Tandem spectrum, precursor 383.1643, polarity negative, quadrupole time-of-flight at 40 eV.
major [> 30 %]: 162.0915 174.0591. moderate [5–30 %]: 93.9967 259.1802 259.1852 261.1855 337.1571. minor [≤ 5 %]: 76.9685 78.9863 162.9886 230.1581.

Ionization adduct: [M+HCOO]-. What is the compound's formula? C17H26N2O3S. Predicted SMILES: CC(Cc1ccccc1)C(=O)NCC1CCN(S(C)(=O)=O)CC1.
